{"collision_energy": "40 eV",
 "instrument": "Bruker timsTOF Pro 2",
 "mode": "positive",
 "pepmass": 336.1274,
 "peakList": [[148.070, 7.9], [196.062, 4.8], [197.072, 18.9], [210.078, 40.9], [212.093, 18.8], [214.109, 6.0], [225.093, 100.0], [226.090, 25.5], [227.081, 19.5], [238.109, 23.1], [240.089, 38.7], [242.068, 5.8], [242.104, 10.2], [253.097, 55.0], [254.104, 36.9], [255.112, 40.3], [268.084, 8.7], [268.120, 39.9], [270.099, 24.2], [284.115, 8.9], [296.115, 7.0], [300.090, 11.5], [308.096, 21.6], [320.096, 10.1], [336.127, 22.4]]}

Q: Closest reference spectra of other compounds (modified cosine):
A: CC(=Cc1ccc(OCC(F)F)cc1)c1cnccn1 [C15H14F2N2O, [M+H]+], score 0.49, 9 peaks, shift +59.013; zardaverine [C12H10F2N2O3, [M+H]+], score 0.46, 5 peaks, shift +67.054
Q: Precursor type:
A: [M+H]+
Q: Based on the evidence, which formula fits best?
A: C15H15F2N5O2
Q: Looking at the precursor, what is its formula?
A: C15H16F2N5O2+
Q: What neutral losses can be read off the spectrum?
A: C2H4 (ethylene) to 308.096
Q: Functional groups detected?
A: methoxy; aniline nitrogen; benzene ring; imidazole; pyrimidine
Q: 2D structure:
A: CCn1cnc2c(Nc3ccc(OC(F)F)c(OC)c3)ncnc21
